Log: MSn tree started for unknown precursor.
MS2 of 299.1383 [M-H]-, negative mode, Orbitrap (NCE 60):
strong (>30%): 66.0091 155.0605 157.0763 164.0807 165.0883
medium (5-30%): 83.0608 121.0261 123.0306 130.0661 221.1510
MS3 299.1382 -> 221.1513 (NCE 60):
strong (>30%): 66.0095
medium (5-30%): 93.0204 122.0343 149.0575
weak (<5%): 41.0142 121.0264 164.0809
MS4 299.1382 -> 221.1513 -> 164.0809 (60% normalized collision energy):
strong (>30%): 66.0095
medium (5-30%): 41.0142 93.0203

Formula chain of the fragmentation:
C12H20ClN6O- -(C2H3ClO)-> C10H17N6- -(C4H9)-> C6H8N6-
FORMULA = C12H21ClN6O
SMILES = CCCCN(NC(C)=O)c1nc(Cl)nc(NC(C)C)n1
NAME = Acetic acid N'-butyl-N'-(4-chloro-6-isopropylamino-[1,3,5]triazin-2-yl)-hydrazide
